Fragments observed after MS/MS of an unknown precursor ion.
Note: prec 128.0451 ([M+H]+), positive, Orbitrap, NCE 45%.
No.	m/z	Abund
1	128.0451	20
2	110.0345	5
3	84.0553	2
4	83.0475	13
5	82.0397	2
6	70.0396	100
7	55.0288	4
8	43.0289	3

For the [M+H]+ case the neutral comes to 128.0451 - 1.0073 = 127.0378 Da.
Nothing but C4H5N3O2 fits inside 5 ppm (-2.8 ppm off, RDBE 4).
Identify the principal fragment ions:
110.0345 C4H4N3O+, loss of water (H2O)
83.0475 C3H5N3+, loss of CHO2
70.0396 C2H4N3+, loss of C2H2O2
Record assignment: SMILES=O=C(O)Cn1cnnc1; formula=C4H5N3O2
